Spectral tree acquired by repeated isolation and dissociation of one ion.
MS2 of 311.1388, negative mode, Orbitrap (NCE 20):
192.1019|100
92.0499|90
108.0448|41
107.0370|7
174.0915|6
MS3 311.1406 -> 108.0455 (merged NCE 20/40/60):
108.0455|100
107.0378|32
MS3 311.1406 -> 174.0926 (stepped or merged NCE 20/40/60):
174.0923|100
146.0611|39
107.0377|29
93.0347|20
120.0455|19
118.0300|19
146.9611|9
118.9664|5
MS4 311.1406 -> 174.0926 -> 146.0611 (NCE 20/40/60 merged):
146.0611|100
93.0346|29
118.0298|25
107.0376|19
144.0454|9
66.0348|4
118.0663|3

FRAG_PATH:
C18H19N2O3- -(C12H13NO2)-> C6H6NO-
C18H19N2O3- -(C7H7NO2)-> C11H12NO- -(C2H4)-> C9H8NO-
Question: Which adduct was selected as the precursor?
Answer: [M-H]-
Question: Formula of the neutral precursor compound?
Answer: C18H20N2O3
Question: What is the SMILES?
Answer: O=C(Nc1ccccc1)Nc1ccccc1OCC1CCCO1
